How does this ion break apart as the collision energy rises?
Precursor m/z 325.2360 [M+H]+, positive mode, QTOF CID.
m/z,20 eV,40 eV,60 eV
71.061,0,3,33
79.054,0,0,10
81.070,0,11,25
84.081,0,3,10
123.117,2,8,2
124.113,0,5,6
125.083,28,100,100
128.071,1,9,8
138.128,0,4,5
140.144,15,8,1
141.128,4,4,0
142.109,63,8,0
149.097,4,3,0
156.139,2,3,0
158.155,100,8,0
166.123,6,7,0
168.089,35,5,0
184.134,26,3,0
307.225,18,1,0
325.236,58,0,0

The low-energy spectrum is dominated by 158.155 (C9H20NO+), the high-energy spectrum by 125.083 (C5H9N4+).
FRAGMENTS	307.225 C15H27N6O+, 184.134 C10H18NO2+, 168.089 C6H10N5O+, 158.155 C9H20NO+, 142.109 C5H12N5+, 140.144 C9H18N+, 125.083 C5H9N4+, 84.081 C5H10N+
FORMULA	C15H28N6O2
SMILES	CC(C)CC1(CO)CCCN1C(=O)NCc1nnc(N(C)C)[nH]1
